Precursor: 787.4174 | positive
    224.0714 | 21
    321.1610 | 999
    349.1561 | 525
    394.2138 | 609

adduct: [2M+H]+
formula: C23H27N3O3
smiles: CN(C)C(=O)C1(NC(=O)c2cncc(-c3ccc4c(c3)CCO4)c2)CCCCC1
instrument: Bruker timsTOF Pro 2
collision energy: stepped 20/40/60 eV
ccs: 288.3
